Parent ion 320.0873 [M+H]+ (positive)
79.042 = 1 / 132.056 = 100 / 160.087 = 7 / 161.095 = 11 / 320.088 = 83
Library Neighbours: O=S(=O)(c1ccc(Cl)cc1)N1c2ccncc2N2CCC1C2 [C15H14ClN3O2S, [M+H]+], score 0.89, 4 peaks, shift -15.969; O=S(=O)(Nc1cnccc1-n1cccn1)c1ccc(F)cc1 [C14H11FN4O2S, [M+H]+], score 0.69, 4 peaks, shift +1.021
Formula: C15H14FN3O2S
Fragments: 160.087 C9H10N3+, 132.056 C7H6N3+
Groups: sulfonamide, benzene ring, pyridine, pyrrolidine, aryl fluoride
Smiles: O=S(=O)(c1ccccc1F)N1c2ccncc2N2CCC1C2
Instrument: Bruker timsTOF Pro 2
Collision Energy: 20/40/60 eV combined
Ccs: 165.6
